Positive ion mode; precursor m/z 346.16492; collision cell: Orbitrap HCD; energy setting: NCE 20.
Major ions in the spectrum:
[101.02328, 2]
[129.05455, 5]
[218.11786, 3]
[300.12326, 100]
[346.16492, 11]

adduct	[M+H]+
neutral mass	345.1576
formula	C19H23NO5
rdbe	9
groups	ester, amide, ketone, benzene ring, piperidine
smiles	CCOC(=O)CCC(=O)N1CCC2(CC1)CC(=O)c1ccccc1O2
